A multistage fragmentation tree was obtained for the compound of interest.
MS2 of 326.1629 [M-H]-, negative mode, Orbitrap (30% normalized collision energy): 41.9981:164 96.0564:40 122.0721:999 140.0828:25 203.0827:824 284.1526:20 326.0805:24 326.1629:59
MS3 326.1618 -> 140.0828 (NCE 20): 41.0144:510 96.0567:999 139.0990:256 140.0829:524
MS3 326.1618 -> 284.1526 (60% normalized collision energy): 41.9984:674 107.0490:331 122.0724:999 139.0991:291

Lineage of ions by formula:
C17H20N5O2- -(C2H2O)-> C15H18N5O-
formula: C17H21N5O2
smiles: O=C(NC(C)c1n[nH]c(CC)n1)c1ccc2c(c1)CCN2C(C)=O
